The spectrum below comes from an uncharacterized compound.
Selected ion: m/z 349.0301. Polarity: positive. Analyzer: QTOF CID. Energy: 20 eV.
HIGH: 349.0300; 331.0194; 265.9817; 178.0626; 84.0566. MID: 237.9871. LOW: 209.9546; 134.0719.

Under [M+H]+, neutral M equals 349.0301 - 1.0073 = 348.0228 Da.
The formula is C14H13BrN4O2 (+1.8 ppm, RDBE 10).
Formulas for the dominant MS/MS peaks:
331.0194 C14H12BrN4O+, loss of water (H2O)
265.9817 C11H9BrNO2+, loss of C3H5N3
237.9871 C10H9BrNO+, loss of C4H5N3O
178.0626 C8H8N3O2+, loss of C6H6BrN
84.0566 C3H6N3+, loss of C11H8BrNO2
Which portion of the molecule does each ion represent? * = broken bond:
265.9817 *C(=O)C1CCN(c2ccccc2Br)C1=O
237.9871 *C1CCN(c2ccccc2Br)C1=O
178.0626 *CCC(C(*)=O)C(=O)Nc1cc[nH]n1
84.0566 *Nc1cc[nH]n1
ID: O=C(Nc1cc[nH]n1)C1CCN(c2ccccc2Br)C1=O  FORMULA: C14H13BrN4O2
